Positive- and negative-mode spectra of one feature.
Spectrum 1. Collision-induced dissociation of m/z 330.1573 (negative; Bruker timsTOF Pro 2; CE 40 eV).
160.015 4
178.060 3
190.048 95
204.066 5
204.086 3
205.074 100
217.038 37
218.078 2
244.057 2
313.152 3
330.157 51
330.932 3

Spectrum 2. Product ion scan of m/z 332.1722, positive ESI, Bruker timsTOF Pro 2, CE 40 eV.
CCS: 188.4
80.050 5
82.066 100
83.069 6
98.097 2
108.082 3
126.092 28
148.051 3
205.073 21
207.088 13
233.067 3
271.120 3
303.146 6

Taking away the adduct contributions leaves 331.1646 from 330.1573 as [M-H]-, 331.1649 from 332.1722 as [M+H]+.
Question: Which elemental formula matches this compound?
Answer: C16H21N5O3
Question: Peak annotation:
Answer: from the [M+H]+ precursor, 303.146 C15H19N4O3+, 207.088 C9H11N4O2+, 205.073 C9H9N4O2+, 126.092 C7H12NO+, 82.066 C5H8N+
Question: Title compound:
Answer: N-{1,3-dimethyl-2,4-dioxo-1H,2H,3H,4H-pyrido[2,3-d]pyrimidin-6-yl}-3-(pyrrolidin-3-yl)propanamide
Question: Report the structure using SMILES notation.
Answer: Cn1c(=O)c2cc(NC(=O)CCC3CCNC3)cnc2n(C)c1=O
